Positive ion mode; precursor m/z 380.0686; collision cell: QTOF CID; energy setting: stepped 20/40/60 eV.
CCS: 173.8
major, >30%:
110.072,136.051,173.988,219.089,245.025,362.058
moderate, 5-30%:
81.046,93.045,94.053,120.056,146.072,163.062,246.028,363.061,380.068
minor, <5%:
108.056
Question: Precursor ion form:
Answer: [M+H]+
Question: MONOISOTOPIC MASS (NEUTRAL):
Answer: 379.0603
Question: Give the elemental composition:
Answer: C16H15Cl2N5O2
Question: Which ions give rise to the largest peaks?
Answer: 362.058 C16H14Cl2N5O+, 245.025 C10H11Cl2N2O+, 219.089 C10H11N4O2+, 173.988 C7H6Cl2N+, 136.051 C6H6N3O+
Question: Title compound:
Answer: 3-[1-(2,4-dichlorophenyl)-2-oxopyrrolidin-3-yl]-1-[(pyrimidin-4-yl)methyl]urea
Question: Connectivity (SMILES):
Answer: O=C(NCc1ccncn1)NC1CCN(c2ccc(Cl)cc2Cl)C1=O
